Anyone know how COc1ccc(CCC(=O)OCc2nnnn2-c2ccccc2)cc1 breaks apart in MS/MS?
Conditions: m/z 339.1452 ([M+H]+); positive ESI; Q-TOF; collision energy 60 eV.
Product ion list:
peakList = [(77.039,0.29,"C6H5+"),(78.046,0.09,"C6H6+"),(91.054,0.12,"C7H7+"),(104.050,0.12),(106.041,0.03),(121.065,1.00,"C8H9O+"),(131.061,0.13)]
